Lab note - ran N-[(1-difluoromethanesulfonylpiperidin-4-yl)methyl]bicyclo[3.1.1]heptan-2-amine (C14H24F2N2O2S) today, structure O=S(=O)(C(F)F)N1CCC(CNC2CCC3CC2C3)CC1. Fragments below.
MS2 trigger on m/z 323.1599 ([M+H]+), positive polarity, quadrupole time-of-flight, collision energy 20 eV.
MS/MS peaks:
1) (67.055 2) "C5H7+"
2) (95.086 100) "C7H11+"
3) (212.056 10) "C7H12F2NO2S+"
4) (229.083 25) "C7H15F2N2O2S+"
5) (323.160 82) "C14H25F2N2O2S+"
CCS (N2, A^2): 168.3
